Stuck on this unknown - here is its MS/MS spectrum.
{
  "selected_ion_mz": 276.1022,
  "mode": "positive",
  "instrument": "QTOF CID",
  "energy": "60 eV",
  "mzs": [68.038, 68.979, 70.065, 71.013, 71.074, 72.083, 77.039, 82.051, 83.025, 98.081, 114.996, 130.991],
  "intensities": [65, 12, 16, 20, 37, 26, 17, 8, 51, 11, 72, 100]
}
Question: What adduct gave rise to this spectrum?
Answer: [M+H]+
Question: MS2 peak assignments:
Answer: 130.991 C3H3N2O2S+, 114.996 C3H3N2OS+, 68.038 C3H4N2+
Question: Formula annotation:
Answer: C10H17N3O4S
Question: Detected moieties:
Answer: carboxylic acid; sulfonamide; pyrazole
Question: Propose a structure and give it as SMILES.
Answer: CCn1nccc1S(=O)(=O)NC(C(=O)O)C(C)C
